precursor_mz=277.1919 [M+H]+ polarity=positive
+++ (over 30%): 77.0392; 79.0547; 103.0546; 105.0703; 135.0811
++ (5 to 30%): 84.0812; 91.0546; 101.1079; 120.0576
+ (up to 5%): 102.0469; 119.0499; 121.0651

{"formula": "C16H24N2O2", "fragments": "135.0811 C9H11O+, 105.0703 C8H9+, 103.0546 C8H7+, 79.0547 C6H7+, 77.0392 C6H5+", "diagnostic_ions": "91.0546 = benzyl/tropylium; 77.0392 = phenyl", "smiles": "COc1ccccc1C(C)CC(=O)N1CCNCC1C", "instrument": "Bruker timsTOF Pro 2", "collision_energy": "60 eV", "ccs": "165.8"}
